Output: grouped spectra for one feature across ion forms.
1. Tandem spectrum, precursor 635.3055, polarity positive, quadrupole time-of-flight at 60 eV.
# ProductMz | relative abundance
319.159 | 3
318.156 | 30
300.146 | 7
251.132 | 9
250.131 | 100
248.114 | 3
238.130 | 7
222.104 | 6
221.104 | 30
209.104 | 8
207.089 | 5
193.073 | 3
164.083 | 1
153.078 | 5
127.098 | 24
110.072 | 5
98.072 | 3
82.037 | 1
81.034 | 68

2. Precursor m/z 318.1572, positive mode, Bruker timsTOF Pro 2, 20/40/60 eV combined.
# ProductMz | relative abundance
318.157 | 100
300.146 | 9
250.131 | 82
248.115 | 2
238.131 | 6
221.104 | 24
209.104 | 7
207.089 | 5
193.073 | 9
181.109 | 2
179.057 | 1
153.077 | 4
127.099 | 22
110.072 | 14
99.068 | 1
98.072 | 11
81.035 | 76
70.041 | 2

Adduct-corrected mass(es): 317.1491 from 635.3055 as [2M+H]+, 317.1499 from 318.1572 as [M+H]+.
{"formula": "C15H19N5O3", "fragments": "from the [M+H]+ precursor, 250.131 C11H16N5O2+, 221.104 C10H13N4O2+, 127.099 C5H11N4+, 110.072 C5H8N3+, 81.035 C5H5O+", "smiles": "c1ccc(CN2CC(C(=O)NCc3nncn3CC)CC2=O)o1"}
